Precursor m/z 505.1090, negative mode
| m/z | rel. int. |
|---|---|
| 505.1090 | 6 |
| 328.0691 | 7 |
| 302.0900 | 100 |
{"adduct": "[M-H]-", "formula": "C24H16F6N4O2", "precursor_ion": "C24H15F6N4O2-", "class": "Stilbenes", "smiles": "N#Cc1ccc(CC(=NNC(=O)Nc2ccc(OC(F)(F)F)cc2)c2cccc(C(F)(F)F)c2)cc1", "name": "Metaflumizone", "instrument": "Orbitrap ID-X", "collision_energy": "NCE 15"}
